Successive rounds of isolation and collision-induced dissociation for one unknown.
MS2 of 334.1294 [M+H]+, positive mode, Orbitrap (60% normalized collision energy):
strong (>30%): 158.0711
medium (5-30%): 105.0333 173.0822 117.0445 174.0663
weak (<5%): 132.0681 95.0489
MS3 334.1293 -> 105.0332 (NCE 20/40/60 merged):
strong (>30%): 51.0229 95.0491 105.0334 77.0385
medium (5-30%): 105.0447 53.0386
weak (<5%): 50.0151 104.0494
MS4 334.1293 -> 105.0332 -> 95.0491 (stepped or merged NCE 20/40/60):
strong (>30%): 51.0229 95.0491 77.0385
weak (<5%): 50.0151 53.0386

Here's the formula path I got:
C18H16N5O2+ -(C11H11N5O)-> C7H5O+
1. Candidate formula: C18H15N5O2
2. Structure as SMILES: Cn1cnc2cc(-c3noc(CNC(=O)c4ccccc4)n3)ccc21
3. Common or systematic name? N-{[3-(1-METHYL-1H-1,3-BENZODIAZOL-5-YL)-1,2,4-OXADIAZOL-5-YL]METHYL}BENZAMIDE
